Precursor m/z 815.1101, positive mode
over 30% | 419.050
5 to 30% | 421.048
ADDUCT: [2M+Na]+
FORMULA: C17H12ClF3N4O2
PRECURSOR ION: C34H24Cl2F6N8NaO4+
INSTRUMENT: Bruker timsTOF Pro 2
COLLISION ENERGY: 40 eV
CCS: 271.8
